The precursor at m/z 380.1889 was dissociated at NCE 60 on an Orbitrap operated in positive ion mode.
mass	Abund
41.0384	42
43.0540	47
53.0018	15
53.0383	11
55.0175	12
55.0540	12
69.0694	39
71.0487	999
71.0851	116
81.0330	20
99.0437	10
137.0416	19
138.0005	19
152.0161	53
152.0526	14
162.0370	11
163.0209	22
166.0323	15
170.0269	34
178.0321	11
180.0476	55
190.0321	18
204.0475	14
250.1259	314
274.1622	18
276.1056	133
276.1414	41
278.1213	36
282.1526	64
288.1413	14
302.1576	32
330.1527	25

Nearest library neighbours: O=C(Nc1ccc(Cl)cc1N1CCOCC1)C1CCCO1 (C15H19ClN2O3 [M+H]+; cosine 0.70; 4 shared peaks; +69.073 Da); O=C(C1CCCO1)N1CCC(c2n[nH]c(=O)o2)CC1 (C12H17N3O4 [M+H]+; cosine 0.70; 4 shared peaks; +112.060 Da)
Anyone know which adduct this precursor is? [M+H]+
Composition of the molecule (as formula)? C20H29NO4S
Fragment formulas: 282.1526 C15H24NO2S+; 276.1056 C15H18NO2S+; 250.1259 C14H20NOS+; 180.0476 C9H10NOS+; 152.0161 C7H6NOS+; 71.0851 C5H11+; 71.0487 C4H7O+; 43.0540 C3H7+
Structure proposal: CCC(C)(C)C1CCc2c(sc(NC(=O)C3CCCO3)c2C(=O)OC)C1
